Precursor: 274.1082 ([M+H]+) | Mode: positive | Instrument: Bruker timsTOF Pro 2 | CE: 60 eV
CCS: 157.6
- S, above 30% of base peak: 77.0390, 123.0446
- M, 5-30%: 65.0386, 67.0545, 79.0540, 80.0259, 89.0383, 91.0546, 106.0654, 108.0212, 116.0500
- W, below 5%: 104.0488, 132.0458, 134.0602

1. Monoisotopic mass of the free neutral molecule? 273.1001
2. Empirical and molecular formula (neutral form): C15H15NO4
3. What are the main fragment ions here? 123.0446 C7H7O2+, 91.0546 C7H7+, 77.0390 C6H5+
4. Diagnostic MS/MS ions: 77.0390 = phenyl
5. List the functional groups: carboxylic acid, amide, benzene ring, furan
6. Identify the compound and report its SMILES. CCc1ccc(C(=O)N(C)c2ccccc2C(=O)O)o1
